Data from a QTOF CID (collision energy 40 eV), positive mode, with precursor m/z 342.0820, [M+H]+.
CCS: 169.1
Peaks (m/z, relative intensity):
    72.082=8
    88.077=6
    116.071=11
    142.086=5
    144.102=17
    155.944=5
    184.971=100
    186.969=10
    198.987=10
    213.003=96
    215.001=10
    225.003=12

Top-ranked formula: C14H20BrN3O2. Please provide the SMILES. CCOC(=O)CN1CCCN(c2ccc(Br)cn2)CC1.
